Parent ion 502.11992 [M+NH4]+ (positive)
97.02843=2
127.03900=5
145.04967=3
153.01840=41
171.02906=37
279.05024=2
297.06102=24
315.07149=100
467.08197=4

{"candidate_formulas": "C20H20O14 (+1.6 ppm), C16H18F5N6O2PS (-1.8 ppm), C13H23ClF2N4O9S (+3.8 ppm); 249 CHNOPSFCl formulas within 5 ppm", "formula": "C20H20O14", "fragments": "315.07149 C13H15O9+; 297.06102 C13H13O8+; 171.02906 C7H7O5+; 153.01840 C7H5O4+; 127.03900 C6H7O3+", "rdbe": "11", "np_class": "Shikimates and Phenylpropanoids > Phenolic acids (C6-C1) > Gallotannins", "groups": "ester, phenol, alcohol, glycoside, benzene ring", "smiles": "O=C(OCC1OC(OC(=O)c2cc(O)c(O)c(O)c2)C(O)C(O)C1O)c1cc(O)c(O)c(O)c1", "reported_from": "Phyllanthus emblica, Terminalia chebula, Vachellia tortilis, Vachellia nilotica and others", "instrument": "Orbitrap ID-X", "collision_energy": "NCE 15"}
